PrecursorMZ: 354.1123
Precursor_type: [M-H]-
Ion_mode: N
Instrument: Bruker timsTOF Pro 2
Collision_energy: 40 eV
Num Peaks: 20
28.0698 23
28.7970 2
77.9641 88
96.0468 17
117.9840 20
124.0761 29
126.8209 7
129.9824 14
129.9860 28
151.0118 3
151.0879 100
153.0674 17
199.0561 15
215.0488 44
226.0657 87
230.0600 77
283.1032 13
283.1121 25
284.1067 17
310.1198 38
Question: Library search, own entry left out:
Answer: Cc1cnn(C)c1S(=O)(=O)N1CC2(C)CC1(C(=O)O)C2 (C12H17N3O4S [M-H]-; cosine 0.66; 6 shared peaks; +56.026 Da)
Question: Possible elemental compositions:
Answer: C18H18ClN5O (-1.2 ppm), C15H21N3O5S (-1.7 ppm), C13H15F2N7O3 (-2.4 ppm), C7H21Cl2F2N9O (-5.2 ppm), C13H18FN7O2S (-8.7 ppm); 78 CHNOPSFCl formulas within 10 ppm
Question: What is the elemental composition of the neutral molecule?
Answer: C15H21N3O5S
Question: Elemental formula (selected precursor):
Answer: C15H20N3O5S-
Question: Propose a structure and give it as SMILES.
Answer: CC1C2CN(S(=O)(=O)c3cnn(C4CCOCC4)c3)C1(C(=O)O)C2
